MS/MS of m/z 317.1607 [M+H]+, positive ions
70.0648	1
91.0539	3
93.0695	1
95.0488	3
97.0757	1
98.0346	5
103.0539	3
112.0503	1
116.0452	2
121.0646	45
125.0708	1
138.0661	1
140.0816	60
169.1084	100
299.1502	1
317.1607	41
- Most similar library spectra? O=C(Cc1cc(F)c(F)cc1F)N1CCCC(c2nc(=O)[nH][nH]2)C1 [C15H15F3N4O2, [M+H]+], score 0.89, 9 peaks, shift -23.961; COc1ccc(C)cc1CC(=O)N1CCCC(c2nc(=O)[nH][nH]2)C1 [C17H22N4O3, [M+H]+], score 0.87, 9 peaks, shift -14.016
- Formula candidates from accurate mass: C16H20N4O3 (-0.4 ppm), C12H24F3N2O2P (+2.1 ppm), C11H21ClN8O (+2.3 ppm), C10H26Cl2N6O (-3.5 ppm); 19 CHNOPSFCl formulas within 5 ppm
- So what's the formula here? C16H20N4O3
- Precursor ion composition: C16H21N4O3+
- Indicative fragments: 91.0539 = benzyl/tropylium
- Structure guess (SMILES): Cc1ccc(CC(=O)N2CCCC(c3n[nH]c(=O)[nH]3)C2)cc1O
- Instrument: Orbitrap ID-X
- Energy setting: merged NCE 20/30/60
